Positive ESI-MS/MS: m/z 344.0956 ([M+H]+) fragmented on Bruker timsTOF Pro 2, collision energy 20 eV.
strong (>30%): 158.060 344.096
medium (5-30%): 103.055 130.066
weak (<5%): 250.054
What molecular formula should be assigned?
C18H17NO4S
Compound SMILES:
c1oc(-c2ccccc2)nc1CS(=O)(=O)CCOc1ccccc1
